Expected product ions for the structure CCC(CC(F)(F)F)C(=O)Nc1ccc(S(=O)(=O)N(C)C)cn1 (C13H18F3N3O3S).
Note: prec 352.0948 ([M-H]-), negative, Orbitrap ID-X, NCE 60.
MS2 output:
large:
53.039 63.962 64.970 103.030 108.012 119.025 155.999 156.069 166.992 172.064 184.064 185.072 201.066 264.081
medium:
93.045 108.032 128.051 200.052 204.070 210.034
